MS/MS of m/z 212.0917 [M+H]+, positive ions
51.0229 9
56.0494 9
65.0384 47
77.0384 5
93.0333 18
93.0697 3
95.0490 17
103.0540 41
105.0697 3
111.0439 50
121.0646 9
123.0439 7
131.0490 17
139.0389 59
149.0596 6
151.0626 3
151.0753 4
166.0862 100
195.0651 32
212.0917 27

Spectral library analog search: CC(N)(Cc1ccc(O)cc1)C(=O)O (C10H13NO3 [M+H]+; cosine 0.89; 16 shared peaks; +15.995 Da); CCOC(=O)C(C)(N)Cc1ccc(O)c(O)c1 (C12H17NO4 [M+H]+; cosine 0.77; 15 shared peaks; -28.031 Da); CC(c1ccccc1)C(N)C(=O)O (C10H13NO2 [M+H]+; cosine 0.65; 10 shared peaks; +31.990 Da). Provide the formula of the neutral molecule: C10H13NO4. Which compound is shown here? methyldopa. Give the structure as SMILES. CC(N)(Cc1ccc(O)c(O)c1)C(=O)O. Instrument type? Orbitrap ID-X, MSn scans merged into one pseudo-MS2. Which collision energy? stepped or merged NCE 15/20/40/60.
